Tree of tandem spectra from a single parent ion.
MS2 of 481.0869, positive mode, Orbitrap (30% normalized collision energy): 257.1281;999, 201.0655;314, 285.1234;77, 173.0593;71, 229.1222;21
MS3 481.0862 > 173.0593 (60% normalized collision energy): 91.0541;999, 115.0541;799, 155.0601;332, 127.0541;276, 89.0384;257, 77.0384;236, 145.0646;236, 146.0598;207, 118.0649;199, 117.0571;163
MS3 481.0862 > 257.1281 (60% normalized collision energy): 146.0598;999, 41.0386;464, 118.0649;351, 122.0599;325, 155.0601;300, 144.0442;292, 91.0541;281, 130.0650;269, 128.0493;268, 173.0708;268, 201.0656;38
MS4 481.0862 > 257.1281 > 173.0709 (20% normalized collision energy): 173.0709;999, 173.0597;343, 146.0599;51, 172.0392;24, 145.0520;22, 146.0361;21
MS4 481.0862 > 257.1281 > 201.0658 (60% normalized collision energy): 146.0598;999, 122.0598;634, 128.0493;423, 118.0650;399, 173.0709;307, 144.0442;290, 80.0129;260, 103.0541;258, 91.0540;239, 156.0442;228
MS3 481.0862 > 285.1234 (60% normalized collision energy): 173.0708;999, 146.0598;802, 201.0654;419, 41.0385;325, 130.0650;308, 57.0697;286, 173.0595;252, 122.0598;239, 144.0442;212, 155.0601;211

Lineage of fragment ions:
C23H22BrN4O3+ -(C8H5BrN2O)-> C15H17N2O2+ -(C5H8O)-> C10H9N2O+
C23H22BrN4O3+ -(C8H5BrN2O)-> C15H17N2O2+ -(C4H8)-> C11H9N2O2+
ADDUCT	[M+H]+
FORMULA	C23H21BrN4O3
SMILES	C(CCC)Oc1ccc(-c2ccc(=O)n(Cc3nc(-c4ccccc4Br)no3)n2)cc1
NAME	2-{[3-(2-BROMOPHENYL)-1,2,4-OXADIAZOL-5-YL]METHYL}-6-(4-BUTOXYPHENYL)-2,3-DIHYDROPYRIDAZIN-3-ONE
